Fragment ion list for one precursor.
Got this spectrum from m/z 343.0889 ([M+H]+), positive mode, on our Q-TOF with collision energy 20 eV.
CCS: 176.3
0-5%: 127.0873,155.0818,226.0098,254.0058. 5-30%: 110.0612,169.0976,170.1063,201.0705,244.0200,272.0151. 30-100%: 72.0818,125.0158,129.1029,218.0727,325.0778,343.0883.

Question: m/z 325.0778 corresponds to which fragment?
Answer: C15H18ClN2O2S+
Question: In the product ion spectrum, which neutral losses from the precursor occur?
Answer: H2O (water) to 325.0778, C4H9N (pyrrolidine) to 272.0151
Question: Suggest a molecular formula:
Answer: C15H19ClN2O3S
Question: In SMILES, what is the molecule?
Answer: C(NC(=O)CS(=O)Cc1ccccc1Cl)C(=O)N1CCCC1
